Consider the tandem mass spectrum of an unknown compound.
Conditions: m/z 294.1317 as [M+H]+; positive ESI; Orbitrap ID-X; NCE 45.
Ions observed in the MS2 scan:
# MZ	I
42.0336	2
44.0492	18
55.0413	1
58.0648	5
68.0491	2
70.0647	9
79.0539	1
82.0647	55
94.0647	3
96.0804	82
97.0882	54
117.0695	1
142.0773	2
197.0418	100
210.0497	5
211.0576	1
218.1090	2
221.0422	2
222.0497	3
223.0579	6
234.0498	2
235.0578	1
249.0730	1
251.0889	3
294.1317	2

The [M+H]+ assignment implies a neutral mass of 294.1317 - 1.0073 = 293.1244 Da.
Mass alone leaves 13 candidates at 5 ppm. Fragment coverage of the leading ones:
C13H18F3NO3 +1.9 ppm, 45%
C19H19NS +2.1 ppm, 46%
C11H15N7O3 +2.7 ppm, 45%
Assigning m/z 218.1090 as C17H14+ works for C19H19NS; the same peak has no subformula in C11H15N7O3.
C19H19NS (+2.1 ppm, RDBE 11) gives the best fit to the product ions.
How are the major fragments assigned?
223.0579 C15H11S+, loss of C4H9N
210.0497 C14H10S+, loss of C5H10N
197.0418 C13H9S+, loss of C6H11N
97.0882 C6H11N+, loss of C13H9S
96.0804 C6H10N+, loss of C13H10S
82.0647 C5H8N+, loss of C14H12S
70.0647 C4H8N+, loss of C15H12S
58.0648 C3H8N+, loss of C16H12S
44.0492 C2H6N+, loss of C17H14S
What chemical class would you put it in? 1-benzothiopyrans
Everything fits pimethixene, C19H19NS, SMILES C1CC(=C2c3ccccc3Sc3ccccc32)CCN1C.
